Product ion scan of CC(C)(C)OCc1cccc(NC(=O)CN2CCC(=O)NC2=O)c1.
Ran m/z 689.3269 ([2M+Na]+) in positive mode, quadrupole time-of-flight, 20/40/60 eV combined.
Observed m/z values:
Abundant: 356.1589 [C17H23N3NaO4+]
Less abundant: 278.1140 [C13H16N3O4+]
Low abundance: 91.0543 [C7H7+]; 155.0437; 155.0474 [C9H8NaO+]; 155.0572 [C8H8N2Na+]; 190.1180
